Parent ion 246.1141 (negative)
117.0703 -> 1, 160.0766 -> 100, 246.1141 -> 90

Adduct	[M-H]-
Candidate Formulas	C14H17NO3 (+2.2 ppm), C8H18N5O2P (+6.3 ppm), C12H14FN5 (-7.9 ppm); 9 CHNOPSFCl formulas within 10 ppm
Formula	C14H17NO3
Smiles	CC(CNC(=O)c1cccc2c1CCC2)C(=O)O
Instrument	Bruker timsTOF Pro 2
Collision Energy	20/40/60 eV combined
Ccs	164.1
